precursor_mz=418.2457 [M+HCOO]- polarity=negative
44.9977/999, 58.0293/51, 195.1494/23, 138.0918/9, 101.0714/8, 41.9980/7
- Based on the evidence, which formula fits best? C20H31N5O2
- Seeing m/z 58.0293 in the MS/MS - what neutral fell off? C19H28N4O3
- Which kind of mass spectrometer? Orbitrap ID-X
- Collision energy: NCE 60
